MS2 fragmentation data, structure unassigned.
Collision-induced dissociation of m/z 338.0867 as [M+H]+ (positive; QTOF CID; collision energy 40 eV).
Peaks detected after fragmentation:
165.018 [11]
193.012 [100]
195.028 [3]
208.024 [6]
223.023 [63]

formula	C16H16FNO4S
smiles	COC(=O)c1sc2cccc(F)c2c1CNC(=O)C1CCCO1
